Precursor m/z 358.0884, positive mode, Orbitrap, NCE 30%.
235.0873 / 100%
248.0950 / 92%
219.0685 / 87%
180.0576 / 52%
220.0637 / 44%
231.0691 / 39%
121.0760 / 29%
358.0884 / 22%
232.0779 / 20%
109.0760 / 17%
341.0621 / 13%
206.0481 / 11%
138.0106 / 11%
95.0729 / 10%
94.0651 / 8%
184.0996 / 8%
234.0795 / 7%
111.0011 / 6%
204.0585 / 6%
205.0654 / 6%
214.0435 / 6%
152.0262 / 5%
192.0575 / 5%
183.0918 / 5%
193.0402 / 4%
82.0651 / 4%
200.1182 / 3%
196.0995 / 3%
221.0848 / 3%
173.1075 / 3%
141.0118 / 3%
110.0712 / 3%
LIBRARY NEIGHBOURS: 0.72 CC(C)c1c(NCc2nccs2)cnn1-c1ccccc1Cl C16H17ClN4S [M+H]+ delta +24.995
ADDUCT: [M+H]+
CANDIDATE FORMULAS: C17H16ClN5S (-1.0 ppm), C11H15ClF3N5O3 (-1.2 ppm), C14H14ClF2N5O2 (+2.0 ppm), C11H18Cl2F5N3 (+3.7 ppm); 54 CHNOPSFCl formulas within 5 ppm
FORMULA: C17H16ClN5S
PRECURSOR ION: C17H17ClN5S+
RDBE: 12
SMILES: CC(C)c1c(NCc2nc(C#N)cs2)cnn1-c1ccccc1Cl
